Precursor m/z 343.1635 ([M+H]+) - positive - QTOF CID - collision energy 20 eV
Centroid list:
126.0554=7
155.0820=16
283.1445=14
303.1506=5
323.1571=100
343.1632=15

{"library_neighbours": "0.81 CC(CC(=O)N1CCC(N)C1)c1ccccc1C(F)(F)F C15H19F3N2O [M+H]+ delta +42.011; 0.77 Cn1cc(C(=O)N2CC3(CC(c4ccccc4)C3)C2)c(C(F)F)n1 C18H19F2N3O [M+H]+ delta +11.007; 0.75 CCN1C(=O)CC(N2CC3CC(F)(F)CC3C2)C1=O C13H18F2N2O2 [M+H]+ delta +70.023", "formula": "C17H21F3N2O2", "groups": "amide; lactam; benzene ring; trifluoromethyl", "name": "N-{2-methyl-2-[4-(trifluoromethyl)phenyl]propyl}-2-oxopiperidine-4-carboxamide", "smiles": "CC(C)(CNC(=O)C1CCNC(=O)C1)c1ccc(C(F)(F)F)cc1"}
